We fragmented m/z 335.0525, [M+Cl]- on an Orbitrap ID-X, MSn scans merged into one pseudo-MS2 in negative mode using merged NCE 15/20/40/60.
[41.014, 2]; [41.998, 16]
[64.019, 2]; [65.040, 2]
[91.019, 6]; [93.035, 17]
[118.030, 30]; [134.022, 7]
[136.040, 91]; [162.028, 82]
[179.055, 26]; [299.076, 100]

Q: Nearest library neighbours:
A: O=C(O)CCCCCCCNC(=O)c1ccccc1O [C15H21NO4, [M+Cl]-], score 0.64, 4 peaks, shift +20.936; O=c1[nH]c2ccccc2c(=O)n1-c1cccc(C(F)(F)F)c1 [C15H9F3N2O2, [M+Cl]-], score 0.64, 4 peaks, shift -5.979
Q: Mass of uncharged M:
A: 300.0834
Q: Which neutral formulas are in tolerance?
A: C12H11F3N4O2 (-1.0 ppm), C8H21N4O2PS2 (-4.2 ppm), C7H14F2N6O3S (+4.9 ppm); 27 CHNOPSFCl formulas within 5 ppm
Q: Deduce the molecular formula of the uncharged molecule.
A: C12H11F3N4O2
Q: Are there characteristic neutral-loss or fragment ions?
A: 41.998 = cyanate
Q: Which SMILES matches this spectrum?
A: CC(NC(=O)c1ccccc1O)c1nc(C(F)(F)F)n[nH]1
